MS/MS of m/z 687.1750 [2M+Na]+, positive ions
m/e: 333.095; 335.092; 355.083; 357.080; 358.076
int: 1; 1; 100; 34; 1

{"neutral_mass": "332.0928", "formula": "C17H17ClN2O3", "rdbe": "10", "instrument": "Bruker timsTOF Pro 2", "collision_energy": "40 eV", "ccs": "245.6"}
